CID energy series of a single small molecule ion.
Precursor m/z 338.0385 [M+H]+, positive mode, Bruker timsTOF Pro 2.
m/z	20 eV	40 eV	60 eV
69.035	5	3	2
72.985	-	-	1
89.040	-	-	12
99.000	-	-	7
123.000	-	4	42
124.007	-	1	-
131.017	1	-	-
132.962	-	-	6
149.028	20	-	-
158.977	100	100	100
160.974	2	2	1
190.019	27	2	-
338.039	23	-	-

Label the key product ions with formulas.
190.019 C8H10Cl2N+; 158.977 C7H5Cl2+; 149.028 C5H9O3S+; 123.000 C7H4Cl+; 89.040 C7H5+
So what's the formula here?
C13H17Cl2NO3S
Give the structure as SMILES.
CC(CS(C)(=O)=O)C(=O)N(C)Cc1cccc(Cl)c1Cl
